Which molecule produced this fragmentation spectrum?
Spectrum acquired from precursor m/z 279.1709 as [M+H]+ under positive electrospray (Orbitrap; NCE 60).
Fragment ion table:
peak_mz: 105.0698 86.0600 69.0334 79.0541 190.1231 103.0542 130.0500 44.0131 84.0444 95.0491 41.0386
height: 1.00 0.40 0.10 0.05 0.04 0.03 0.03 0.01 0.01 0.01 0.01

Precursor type [M+H]+; M(neutral) = 279.1709 - 1.0073 = 278.1636 Da.
5 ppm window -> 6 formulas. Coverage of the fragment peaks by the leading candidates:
C8H22N8OS -0.4 ppm, 36%
C12H23FN2O4 -2.0 ppm, 33%
C15H22N2O3 +2.1 ppm, 100%
C13H27O4P -3.9 ppm, 7%
Assigning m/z 190.1231 as C12H16NO+ works for C15H22N2O3; the same peak has no subformula in C8H22N8OS.
Fragments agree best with C15H22N2O3, which has 6 rings plus double bonds and a +2.1 ppm error.
So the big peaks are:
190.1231 C12H16NO+, loss of C3H7NO2
105.0698 C8H9+, loss of C7H14N2O3
86.0600 C4H8NO+, loss of C11H15NO2
79.0541 C6H7+, loss of C9H16N2O3
69.0334 C4H5O+, loss of C11H18N2O2
Chemical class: Amino acids, peptides, and analogues
Thus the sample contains santacruzamate A (C15H22N2O3), drawn as C(C)OC(=O)NCCCC(=O)NCCc1ccccc1.
